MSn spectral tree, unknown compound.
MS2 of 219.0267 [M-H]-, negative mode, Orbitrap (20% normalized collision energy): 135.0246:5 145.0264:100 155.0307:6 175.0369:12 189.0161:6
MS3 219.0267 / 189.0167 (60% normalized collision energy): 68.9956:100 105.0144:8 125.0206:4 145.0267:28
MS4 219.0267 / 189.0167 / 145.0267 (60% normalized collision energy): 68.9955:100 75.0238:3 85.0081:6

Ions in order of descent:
C9H6F3O3-, minus CH2O gives C8H4F3O2-, minus CO2 gives C7H4F3-
From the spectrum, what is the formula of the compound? C9H7F3O3
Q: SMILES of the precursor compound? COc1cc(C(F)(F)F)ccc1C(=O)O
